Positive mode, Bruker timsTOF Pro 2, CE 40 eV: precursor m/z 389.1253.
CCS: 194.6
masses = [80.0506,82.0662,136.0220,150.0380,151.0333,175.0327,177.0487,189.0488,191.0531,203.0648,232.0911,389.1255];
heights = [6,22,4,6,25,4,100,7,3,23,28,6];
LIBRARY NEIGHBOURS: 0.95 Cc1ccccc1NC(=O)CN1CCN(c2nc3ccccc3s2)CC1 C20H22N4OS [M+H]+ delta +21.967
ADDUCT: [M+H]+
NEUTRAL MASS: 388.1169
FORMULA: C19H18F2N4OS
NAME: 2-[4-(1,3-benzothiazol-2-yl)piperazin-1-yl]-N-(3,5-difluorophenyl)acetamide
SMILES: O=C(CN1CCN(c2nc3ccccc3s2)CC1)Nc1cc(F)cc(F)c1
